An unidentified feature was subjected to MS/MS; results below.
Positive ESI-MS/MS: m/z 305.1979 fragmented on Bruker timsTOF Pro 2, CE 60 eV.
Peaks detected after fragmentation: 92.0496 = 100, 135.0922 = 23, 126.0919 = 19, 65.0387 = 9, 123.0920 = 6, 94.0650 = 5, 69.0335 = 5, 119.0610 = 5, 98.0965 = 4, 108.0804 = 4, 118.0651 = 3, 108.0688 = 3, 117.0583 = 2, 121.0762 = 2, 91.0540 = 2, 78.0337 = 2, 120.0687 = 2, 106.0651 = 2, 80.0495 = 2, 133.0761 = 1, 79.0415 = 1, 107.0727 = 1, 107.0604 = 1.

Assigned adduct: [M+H]+. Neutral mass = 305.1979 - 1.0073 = 304.1906 Da.
Q: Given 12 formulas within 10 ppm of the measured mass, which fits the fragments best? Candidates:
C16H24N4O2 +2.3 ppm, 100%
C9H21FN10O +7.4 ppm, 96%
C11H22F2N8 -9.6 ppm, 96%
The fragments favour C16H24N4O2 (+2.3 ppm; RDBE 7).
Interpreting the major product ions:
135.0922 C8H11N2+, loss of C8H14N2O2
126.0919 C7H12NO+, loss of C9H13N3O
123.0920 C7H11N2+, loss of C9H14N2O2
94.0650 C6H8N+, loss of C10H17N3O2
92.0496 C6H6N+, loss of C10H19N3O2
69.0335 C4H5O+, loss of C12H20N4O
65.0387 C5H5+, loss of C11H20N4O2
Substructures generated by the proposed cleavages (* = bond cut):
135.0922 *Cc1cccnc1N(C)C
126.0919 *C(CC)N1CCCC1=O
123.0920 *c1cccnc1N(C)C
94.0650 *Cc1cccnc1*
Candidate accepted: CN(C)c1ncccc1CNC(=O)C(CC)N1CCCC1=O, C16H24N4O2.
